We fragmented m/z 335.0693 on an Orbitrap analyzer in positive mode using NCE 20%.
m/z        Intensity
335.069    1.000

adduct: [M+H]+
neutral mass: 334.0621
formula: C18H11ClN4O
rdbe: 15
